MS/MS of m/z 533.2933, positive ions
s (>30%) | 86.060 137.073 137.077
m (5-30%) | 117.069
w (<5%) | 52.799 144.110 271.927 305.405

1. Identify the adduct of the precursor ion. [2M+H]+
2. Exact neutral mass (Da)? 266.1431
3. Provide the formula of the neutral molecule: C14H19FN2O2
4. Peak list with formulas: 117.069 C9H9+, 86.060 C4H8NO+
5. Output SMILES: Cc1ccc(C(C)NC(=O)C2CC(O)CN2)cc1F
6. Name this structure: N-[1-(3-fluoro-4-methylphenyl)ethyl]-4-hydroxypyrrolidine-2-carboxamide
7. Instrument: Bruker timsTOF Pro 2
8. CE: 60 eV
9. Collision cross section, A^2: 216.1
